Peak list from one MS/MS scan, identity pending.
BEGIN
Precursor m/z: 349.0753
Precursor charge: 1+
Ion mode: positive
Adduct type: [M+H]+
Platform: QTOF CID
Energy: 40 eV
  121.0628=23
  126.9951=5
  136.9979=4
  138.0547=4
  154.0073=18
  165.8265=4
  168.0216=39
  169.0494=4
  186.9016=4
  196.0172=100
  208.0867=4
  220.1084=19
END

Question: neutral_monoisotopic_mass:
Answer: 348.0677
Question: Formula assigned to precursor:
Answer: C17H15ClFN2O3+
Question: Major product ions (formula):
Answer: 168.0216 C8H7ClNO+, 121.0628 C8H9O+
Question: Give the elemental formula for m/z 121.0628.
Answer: C8H9O+
Question: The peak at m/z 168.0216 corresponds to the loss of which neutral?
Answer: C9H8FNO2
Question: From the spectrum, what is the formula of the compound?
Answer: C17H14ClFN2O3
Question: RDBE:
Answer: 11
Question: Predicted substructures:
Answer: amide, benzene ring, aryl fluoride, aryl chloride
Question: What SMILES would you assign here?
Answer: CC(=O)Nc1ccc(Cl)c(C(=O)N2CCOc3ccc(F)cc32)c1
